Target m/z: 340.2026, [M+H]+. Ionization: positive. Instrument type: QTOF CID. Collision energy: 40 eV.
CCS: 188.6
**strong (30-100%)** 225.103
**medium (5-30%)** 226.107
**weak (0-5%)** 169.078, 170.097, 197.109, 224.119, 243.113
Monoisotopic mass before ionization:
339.1947
Which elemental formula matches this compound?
C20H25N3O2
Composition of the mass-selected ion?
C20H26N3O2+
Compound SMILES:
Cc1ccccc1-n1nc(C(=O)NC2CCCCC2O)c2c1CCC2
